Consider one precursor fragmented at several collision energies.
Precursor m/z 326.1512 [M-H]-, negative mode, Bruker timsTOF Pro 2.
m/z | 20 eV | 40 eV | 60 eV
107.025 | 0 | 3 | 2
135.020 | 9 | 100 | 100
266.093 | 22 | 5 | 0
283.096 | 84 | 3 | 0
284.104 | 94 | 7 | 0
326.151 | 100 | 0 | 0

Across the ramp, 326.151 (C18H20N3O3-) is the base peak at the low end and 135.020 (C6H3N2O2-) at the high end.
{"fragments": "284.104 C15H14N3O3-, 283.096 C15H13N3O3-, 266.093 C15H12N3O2-, 135.020 C6H3N2O2-", "formula": "C18H21N3O3", "smiles": "c1cc(C(=O)Nc2ncccc2OC(C)C)ccc1CNC(C)=O"}
